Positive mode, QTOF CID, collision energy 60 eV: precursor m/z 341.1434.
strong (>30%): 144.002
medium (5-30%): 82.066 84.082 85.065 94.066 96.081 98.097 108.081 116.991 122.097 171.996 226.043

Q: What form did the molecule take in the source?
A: [M+H]+
Q: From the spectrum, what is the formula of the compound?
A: C17H22ClFN2O2
Q: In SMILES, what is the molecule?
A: O=C(Nc1ccc(F)c(Cl)c1)C1CCN(CC2CCCO2)CC1
